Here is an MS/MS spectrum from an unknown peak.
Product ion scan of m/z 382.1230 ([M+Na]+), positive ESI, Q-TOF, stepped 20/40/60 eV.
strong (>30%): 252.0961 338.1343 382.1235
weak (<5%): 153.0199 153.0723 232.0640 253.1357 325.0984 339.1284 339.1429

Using [M+Na]+, the arithmetic 382.1230 - 22.9892 gives 359.1338 Da for M.
10 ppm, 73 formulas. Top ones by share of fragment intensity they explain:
C20H19F2NO3 +1.3 ppm, 97%
C17H20F3NO4 -1.8 ppm, 97%
C23H18FNO2 +4.5 ppm, 97%
Explained-intensity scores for C17H20F3NO4 and C20H19F2NO3 are indistinguishable; the molecular formula is C17H20F3NO4 (-1.8 ppm, RDBE 7).
Major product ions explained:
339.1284 C17H19F2NO4+, loss of FHNa
338.1343 C16H20F3NNaO2+, loss of carbon dioxide (CO2)
252.0961 C12H14F3NNa+, loss of C5H6O4
Here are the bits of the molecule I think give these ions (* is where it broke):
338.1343 *C(C)(OC)C(=O)NC1CCCC1c1ccccc1C(F)(F)F
252.0961 *NC1CCCC1c1ccccc1C(F)(F)F
The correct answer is 2-methoxy-2-methyl-2-({2-[2-(trifluoromethyl)phenyl]cyclopentyl}carbamoyl)acetic acid, C17H20F3NO4, SMILES C1CCC(c2ccccc2C(F)(F)F)C1NC(=O)C(C)(OC)C(=O)O.
